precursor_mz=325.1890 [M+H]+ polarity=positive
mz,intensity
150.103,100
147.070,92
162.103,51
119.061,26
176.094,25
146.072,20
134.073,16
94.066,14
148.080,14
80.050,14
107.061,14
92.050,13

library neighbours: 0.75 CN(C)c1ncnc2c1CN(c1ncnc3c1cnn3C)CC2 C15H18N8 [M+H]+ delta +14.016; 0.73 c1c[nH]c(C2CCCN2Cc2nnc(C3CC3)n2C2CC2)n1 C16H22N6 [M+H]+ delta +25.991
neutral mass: 324.1811
candidate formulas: C14H29ClN2O4 (+0.4 ppm), C16H20N8 (+1.9 ppm), C11H26FN6O2P (-6.7 ppm), C17H25FN2O3 (-9.9 ppm); 27 CHNOPSFCl formulas within 10 ppm
formula: C16H20N8
fragments: 162.103 C9H12N3+; 150.103 C8H12N3+; 119.061 C7H7N2+
smiles: Cc1nc(N2CCc3ncnc(N(C)C)c3C2)c2cnn(C)c2n1
instrument: Bruker timsTOF Pro 2
collision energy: 60 eV
ccs: 177.5
